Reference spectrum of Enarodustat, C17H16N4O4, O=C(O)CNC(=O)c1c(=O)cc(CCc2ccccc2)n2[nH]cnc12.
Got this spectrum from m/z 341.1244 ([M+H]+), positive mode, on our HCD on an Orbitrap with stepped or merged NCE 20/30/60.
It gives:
91.0539, 100 C7H7+ | 119.0475, 5 C6H5N3+ | 193.0480, 7 | 222.1025, 11 C14H12N3+ | 266.0922, 8 C15H12N3O2+ | 284.1026, 76 | 295.1189, 23 C16H15N4O2+ | 341.1239, 40 C17H17N4O4+
